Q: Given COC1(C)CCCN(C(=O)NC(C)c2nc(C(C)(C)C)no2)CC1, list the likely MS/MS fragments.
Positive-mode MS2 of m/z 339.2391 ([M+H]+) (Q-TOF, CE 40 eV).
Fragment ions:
Mass               RelativeIntensity  Ion
========================================================
67.0549            0.11               C5H7+
81.0706            0.10               C6H9+
88.0403            0.04
93.0705            0.16               C7H9+
95.0861            0.95               C7H11+
96.0823            0.54               C6H10N+
102.0555           0.57
110.0970           0.45               C7H12N+
112.1128           0.14               C7H14N+
120.0814           0.23               C8H10N+
138.0920           1.00               C8H12NO+
170.1181           0.20               C9H16NO2+
